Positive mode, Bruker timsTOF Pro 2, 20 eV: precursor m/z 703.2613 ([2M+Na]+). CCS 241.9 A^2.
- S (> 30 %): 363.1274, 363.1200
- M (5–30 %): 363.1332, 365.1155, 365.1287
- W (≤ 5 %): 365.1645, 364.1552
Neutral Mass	340.1358
Formula	C18H20N4OS
